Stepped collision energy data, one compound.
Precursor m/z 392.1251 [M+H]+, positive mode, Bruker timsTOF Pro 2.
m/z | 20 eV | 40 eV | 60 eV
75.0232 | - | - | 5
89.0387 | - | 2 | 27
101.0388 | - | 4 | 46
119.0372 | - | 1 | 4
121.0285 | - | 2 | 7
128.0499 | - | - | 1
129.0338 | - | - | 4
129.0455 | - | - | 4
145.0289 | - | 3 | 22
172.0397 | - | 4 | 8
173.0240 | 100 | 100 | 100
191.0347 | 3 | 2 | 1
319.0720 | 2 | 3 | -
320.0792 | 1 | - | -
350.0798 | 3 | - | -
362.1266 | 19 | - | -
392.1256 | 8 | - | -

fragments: 173.0240 C10H5O3+, 145.0289 C9H5O2+, 101.0388 C8H5+, 89.0387 C7H5+
formula: C21H17N3O5
smiles: CC(C)Oc1ccc(-c2nonc2NC(=O)c2cc3ccccc3oc2=O)cc1
name: 2-oxo-N-{4-[4-(propan-2-yloxy)phenyl]-1,2,5-oxadiazol-3-yl}-2H-chromene-3-carboxamide
